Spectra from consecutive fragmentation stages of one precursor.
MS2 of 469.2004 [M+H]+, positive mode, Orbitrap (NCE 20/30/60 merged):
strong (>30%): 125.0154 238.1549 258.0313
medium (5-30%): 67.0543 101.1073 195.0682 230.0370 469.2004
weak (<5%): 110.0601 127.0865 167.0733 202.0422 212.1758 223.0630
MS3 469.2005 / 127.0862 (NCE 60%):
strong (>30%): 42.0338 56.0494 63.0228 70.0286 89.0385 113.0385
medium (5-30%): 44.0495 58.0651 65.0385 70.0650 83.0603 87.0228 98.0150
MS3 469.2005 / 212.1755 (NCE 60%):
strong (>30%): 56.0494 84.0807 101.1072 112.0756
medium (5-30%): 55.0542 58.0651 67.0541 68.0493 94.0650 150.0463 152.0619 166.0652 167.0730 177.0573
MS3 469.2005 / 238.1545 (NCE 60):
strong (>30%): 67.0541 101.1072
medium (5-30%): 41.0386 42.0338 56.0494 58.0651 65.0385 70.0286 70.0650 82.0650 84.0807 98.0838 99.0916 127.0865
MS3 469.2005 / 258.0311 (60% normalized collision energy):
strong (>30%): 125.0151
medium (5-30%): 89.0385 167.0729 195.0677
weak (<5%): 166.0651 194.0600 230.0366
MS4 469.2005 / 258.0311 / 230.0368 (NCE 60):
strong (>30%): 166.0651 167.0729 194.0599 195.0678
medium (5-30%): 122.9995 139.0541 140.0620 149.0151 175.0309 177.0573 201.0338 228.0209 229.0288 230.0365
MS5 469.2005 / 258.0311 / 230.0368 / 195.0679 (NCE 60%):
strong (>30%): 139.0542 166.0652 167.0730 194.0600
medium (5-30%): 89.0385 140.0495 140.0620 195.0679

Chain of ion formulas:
C25H30ClN4O3+, minus C19H19ClN2O2 gives C6H11N2O+
C25H30ClN4O3+, minus C14H8ClNO2 gives C11H22N3O+
C25H30ClN4O3+, minus C13H10ClNO gives C12H20N3O2+
C25H30ClN4O3+, minus C11H21N3O gives C14H9ClNO2+, minus CO gives C13H9ClNO+, minus Cl gives C13H9NO+
Molecular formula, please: C25H29ClN4O3
Common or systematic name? 1-(1-{4-[(4-CHLOROPHENYL)METHYL]-4H-FURO[3,2-B]PYRROLE-5-CARBONYL}PIPERIDINE-4-CARBONYL)-4-METHYLPIPERAZINE
Structure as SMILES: CN1CCN(C(=O)C2CCN(C(=O)c3cc4occc4n3Cc3ccc(Cl)cc3)CC2)CC1
